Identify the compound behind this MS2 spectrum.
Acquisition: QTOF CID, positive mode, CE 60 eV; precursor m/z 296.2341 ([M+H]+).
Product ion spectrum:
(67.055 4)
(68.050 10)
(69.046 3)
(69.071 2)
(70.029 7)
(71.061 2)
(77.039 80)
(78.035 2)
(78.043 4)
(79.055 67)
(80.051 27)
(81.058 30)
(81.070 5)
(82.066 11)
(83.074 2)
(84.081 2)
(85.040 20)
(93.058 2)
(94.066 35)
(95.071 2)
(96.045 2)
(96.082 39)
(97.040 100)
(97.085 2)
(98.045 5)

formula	C16H29N3O2
smiles	CC(C)(CNC(=O)N1CC2CCC2(N)C1)C1CCOCC1
